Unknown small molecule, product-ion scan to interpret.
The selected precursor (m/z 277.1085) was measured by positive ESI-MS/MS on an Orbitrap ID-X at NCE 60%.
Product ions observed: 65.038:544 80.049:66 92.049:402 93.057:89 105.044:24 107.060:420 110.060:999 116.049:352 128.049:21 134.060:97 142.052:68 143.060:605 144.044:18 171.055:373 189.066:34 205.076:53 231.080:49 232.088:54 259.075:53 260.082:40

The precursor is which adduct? [M+H]+. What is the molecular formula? C16H12N4O. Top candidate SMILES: O=c1c2[nH]c3ccccc3c2cnn1Cc1ccccn1.
